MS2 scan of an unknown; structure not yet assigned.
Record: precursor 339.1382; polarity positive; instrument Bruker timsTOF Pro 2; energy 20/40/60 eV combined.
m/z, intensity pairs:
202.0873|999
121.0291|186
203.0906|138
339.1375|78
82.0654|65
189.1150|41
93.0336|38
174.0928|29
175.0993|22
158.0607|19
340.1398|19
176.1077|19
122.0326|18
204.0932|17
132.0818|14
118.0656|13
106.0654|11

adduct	[M+H]+
formula	C16H22N2O4S
name	N-[2-(ethanesulfonyl)ethyl]-4-(2-oxopiperidin-1-yl)benzamide
smiles	CCS(=O)(=O)CCNC(=O)c1ccc(N2CCCCC2=O)cc1
